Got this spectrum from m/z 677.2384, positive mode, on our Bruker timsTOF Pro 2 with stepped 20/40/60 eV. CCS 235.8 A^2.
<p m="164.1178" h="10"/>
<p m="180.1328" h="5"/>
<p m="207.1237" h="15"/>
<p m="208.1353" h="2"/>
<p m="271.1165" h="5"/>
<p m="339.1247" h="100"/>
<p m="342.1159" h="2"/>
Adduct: [2M+H]+
Formula: C13H18N6O3S
Fragments: 164.1178 C9H14N3+
Groups: lactam, sulfonamide, imidazole, pyrazole
Smiles: Cc1cc(N2CCCC(NS(=O)(=O)c3c[nH]cn3)C2=O)n(C)n1
